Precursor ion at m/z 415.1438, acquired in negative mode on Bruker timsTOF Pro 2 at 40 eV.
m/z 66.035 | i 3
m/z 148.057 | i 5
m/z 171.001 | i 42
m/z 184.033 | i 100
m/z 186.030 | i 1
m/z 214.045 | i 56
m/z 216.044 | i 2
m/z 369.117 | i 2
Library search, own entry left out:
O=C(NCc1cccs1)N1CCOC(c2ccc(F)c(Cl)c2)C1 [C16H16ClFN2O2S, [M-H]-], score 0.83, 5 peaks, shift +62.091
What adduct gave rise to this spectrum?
[M+HCOO]-
Formula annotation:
C18H24ClFN2O3
Exercise: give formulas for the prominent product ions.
214.045 C10H10ClFNO-, 184.033 C9H8ClFN-, 148.057 C9H7FN-
Annotation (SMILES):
C1CCOC1C(CC)NC(=O)N1CCOC(c2ccc(F)c(Cl)c2)C1
